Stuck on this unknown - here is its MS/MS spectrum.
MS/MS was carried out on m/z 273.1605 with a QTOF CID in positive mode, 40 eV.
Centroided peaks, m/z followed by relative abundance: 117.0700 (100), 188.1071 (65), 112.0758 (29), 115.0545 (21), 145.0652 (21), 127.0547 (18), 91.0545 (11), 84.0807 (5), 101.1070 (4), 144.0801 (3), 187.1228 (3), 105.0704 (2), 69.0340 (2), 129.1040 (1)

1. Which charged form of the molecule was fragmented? [M+H-NH3]+
2. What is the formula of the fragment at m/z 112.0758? C6H10NO+
3. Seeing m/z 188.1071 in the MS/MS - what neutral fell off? C4H7NO
4. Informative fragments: 91.0545 = benzyl/tropylium
5. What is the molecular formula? C16H23N3O2
6. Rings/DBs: 7
7. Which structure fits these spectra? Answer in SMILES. C(CC(=O)N1CCNC(=O)C1(C)C)C(N)c1ccccc1
